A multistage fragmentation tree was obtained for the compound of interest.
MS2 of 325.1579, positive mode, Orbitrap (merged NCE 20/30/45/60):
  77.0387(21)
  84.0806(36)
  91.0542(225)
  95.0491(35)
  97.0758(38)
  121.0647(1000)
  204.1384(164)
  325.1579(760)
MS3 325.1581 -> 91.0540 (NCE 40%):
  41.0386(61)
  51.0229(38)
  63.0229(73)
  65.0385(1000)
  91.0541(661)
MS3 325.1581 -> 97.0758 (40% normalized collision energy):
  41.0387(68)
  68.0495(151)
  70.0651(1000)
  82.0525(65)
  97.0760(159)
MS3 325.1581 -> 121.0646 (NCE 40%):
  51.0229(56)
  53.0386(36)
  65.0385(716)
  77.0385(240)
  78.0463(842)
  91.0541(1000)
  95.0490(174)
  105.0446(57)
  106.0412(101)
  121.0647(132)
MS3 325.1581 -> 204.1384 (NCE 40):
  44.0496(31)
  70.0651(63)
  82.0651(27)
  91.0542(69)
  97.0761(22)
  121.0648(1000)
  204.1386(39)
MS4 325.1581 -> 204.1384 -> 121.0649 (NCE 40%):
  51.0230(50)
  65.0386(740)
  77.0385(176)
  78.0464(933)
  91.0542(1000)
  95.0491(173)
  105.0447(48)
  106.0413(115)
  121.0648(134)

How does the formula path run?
C16H25N2O3S+ -(C9H18N2O3S)-> C7H7+
C16H25N2O3S+ -(C11H16O3S)-> C5H9N2+
C16H25N2O3S+ -(C8H16N2O2S)-> C8H9O+
C16H25N2O3S+ -(C3H7NO2S)-> C13H18NO+ -(C5H9N)-> C8H9O+
Ion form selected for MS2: [M+H]+
Top-ranked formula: C16H24N2O3S
What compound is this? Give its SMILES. COc1cccc(CN2CCCC(NS(=O)(=O)C3CC3)C2)c1
